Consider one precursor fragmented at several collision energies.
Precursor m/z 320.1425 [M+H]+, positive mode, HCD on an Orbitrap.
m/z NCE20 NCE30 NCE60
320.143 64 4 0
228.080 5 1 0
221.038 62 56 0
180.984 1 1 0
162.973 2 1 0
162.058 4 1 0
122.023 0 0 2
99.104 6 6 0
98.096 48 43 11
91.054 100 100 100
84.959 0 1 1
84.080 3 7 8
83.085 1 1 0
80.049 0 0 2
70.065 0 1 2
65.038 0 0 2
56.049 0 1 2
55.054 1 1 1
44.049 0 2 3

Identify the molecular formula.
C16H21N3O2S
Identify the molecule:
1-[(1-benzyl-1H-pyrazol-4-yl)sulfonyl]-3-methylpiperidine
Annotation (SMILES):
CC1CCCN(S(=O)(=O)c2cnn(Cc3ccccc3)c2)C1
